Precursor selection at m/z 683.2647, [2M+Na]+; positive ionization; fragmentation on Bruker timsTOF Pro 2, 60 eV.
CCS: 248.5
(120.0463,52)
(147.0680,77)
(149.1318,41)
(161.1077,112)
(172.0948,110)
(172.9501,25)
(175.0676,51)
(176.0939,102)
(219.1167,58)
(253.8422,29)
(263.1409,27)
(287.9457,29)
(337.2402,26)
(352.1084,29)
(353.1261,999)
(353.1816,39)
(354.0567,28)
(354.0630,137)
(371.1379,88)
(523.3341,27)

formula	C18H19FN2O3
rdbe	10
smiles	CNC(=O)c1ccc(NC(=O)CCCOc2ccccc2F)cc1
